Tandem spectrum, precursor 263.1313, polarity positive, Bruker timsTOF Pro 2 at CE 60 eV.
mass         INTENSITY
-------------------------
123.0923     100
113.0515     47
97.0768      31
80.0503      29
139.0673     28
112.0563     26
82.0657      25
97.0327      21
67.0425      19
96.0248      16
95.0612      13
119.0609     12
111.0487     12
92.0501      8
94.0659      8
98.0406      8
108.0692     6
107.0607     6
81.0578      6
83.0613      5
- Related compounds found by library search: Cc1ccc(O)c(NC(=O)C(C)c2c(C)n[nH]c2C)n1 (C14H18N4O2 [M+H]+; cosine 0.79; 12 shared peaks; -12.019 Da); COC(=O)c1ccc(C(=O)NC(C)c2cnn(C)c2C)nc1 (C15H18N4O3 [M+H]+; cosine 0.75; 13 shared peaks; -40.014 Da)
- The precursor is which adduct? [M+H]+
- Formulas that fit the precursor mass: C5H17ClF2N8 (+2.8 ppm), C13H15FN4O (+3.9 ppm), C13H18N4S (-4.6 ppm), C8H15F5N4 (+8.9 ppm), C12H19FO5 (+9.0 ppm); 15 CHNOPSFCl formulas within 10 ppm
- Best-fit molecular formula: C13H15FN4O
- Identify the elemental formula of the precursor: C13H16FN4O+
- Assign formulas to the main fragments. 139.0673 C7H8FN2+; 113.0515 C5H6FN2+; 97.0768 C5H9N2+; 97.0327 C5H4FN+; 96.0248 C5H3FN+
- Structural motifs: amide; pyridine; pyrazole; aryl fluoride
- Top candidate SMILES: Cc1cc(C)n(C(C)C(=O)Nc2ccncc2F)n1
- Which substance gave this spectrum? 2-(3,5-dimethyl-1H-pyrazol-1-yl)-N-(3-fluoropyridin-4-yl)propanamide
